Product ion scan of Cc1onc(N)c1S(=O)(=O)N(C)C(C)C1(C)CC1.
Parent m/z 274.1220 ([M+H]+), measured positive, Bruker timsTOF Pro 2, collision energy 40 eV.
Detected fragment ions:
M/Z | Relative intensity
--- | ---
67.043 | 0.05
78.003 | 0.04
97.041 | 0.17
99.058 | 0.04
111.056 | 0.07
112.980 | 0.05
113.035 | 0.13
133.992 | 0.04
139.033 | 0.05
145.008 | 0.06
157.008 | 0.15
158.003 | 0.05
161.003 | 0.88
173.003 | 0.07
192.044 | 1.00
Collision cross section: 160.4
